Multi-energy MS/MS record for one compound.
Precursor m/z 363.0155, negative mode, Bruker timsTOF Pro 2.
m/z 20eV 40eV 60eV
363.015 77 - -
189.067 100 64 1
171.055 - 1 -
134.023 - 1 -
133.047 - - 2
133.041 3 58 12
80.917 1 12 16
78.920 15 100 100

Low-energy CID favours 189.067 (C10H9N2O2-), whereas high-energy CID favours 78.920 (Br-).
Give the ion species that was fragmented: [M-H]-. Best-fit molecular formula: C16H14BrFN2O2. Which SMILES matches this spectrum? CCC(=O)Nc1cccc(NC(=O)c2ccc(F)cc2Br)c1.
